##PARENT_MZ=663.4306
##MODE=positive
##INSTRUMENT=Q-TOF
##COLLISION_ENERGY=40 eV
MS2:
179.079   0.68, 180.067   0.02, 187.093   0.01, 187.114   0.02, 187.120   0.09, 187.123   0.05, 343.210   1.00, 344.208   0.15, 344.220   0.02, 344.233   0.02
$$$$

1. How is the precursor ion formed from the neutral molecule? [2M+Na]+
2. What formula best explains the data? C17H28N4O2
3. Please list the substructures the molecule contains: amide, tertiary amine, urea, benzene ring
4. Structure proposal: CC(C)C(=O)NCCNC(=O)NC(CN(C)C)c1ccccc1
